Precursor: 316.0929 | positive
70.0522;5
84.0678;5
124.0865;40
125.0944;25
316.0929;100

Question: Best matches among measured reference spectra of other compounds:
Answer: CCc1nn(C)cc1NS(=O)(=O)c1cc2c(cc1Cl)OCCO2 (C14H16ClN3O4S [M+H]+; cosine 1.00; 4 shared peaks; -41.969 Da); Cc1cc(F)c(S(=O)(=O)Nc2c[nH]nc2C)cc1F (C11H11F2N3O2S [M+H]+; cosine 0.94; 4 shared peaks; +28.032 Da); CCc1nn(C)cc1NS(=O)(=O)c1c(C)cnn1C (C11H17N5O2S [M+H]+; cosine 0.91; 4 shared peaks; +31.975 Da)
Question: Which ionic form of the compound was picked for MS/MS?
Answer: [M+H]+
Question: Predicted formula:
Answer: C13H15F2N3O2S
Question: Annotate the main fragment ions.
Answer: 125.0944 C6H11N3+; 124.0865 C6H10N3+
Question: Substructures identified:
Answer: sulfonamide; benzene ring; pyrazole; aryl fluoride
Question: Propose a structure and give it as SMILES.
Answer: CCc1nn(C)cc1NS(=O)(=O)c1cc(C)c(F)cc1F
Question: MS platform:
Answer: Orbitrap ID-X
Question: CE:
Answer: NCE 20
